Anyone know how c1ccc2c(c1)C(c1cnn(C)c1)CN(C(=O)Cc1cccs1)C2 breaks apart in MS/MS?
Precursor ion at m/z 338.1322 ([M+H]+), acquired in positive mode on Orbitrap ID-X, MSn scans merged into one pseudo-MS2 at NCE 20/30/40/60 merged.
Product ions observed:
tall: 130.065 [C9H8N+] 132.081 [C9H10N+] 197.107 [C13H13N2+] 338.132 [C19H20N3OS+]. medium: 83.060 [C4H7N2+] 97.010 [C5H5S+] 103.054 [C8H7+] 105.070 [C8H9+] 115.054 [C9H7+] 117.057 [C8H7N+] 214.134 [C13H16N3+] 256.079 [C15H14NOS+].
